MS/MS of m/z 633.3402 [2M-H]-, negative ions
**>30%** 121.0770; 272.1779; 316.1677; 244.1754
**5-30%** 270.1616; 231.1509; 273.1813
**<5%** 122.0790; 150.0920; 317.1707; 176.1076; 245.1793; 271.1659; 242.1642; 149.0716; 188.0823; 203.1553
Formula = C17H23N3O3
Smiles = CCc1nnc(C)cc1C(=O)N1C(C(=O)O)CC2CCCCC21
Name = 1-(3-ethyl-6-methylpyridazine-4-carbonyl)-octahydro-1H-indole-2-carboxylic acid
Instrument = Bruker timsTOF Pro 2
Collision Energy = 60 eV
Ccs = 247.8
